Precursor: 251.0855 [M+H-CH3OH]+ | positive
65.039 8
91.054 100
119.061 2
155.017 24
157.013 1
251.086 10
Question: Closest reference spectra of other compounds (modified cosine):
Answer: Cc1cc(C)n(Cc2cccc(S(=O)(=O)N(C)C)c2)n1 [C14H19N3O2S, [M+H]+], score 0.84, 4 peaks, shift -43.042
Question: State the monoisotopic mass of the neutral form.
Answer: 282.1038
Question: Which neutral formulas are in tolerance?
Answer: C13H18N2O3S (+2.2 ppm), C10H16F6O2 (-3.6 ppm), C11H23O4PS (-3.6 ppm), C9H17F2N4O2P (-4.5 ppm), C14H19O4P (+8.3 ppm); 30 CHNOPSFCl formulas within 10 ppm
Question: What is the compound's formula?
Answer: C13H18N2O3S
Question: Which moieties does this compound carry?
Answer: methoxy; nitrile; sulfonamide; benzene ring
Question: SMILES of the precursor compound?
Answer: COCCN(CCC#N)S(=O)(=O)c1ccc(C)cc1
Question: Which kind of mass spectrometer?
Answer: Bruker timsTOF Pro 2
Question: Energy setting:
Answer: 20/40/60 eV combined
Question: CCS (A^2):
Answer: 150.4
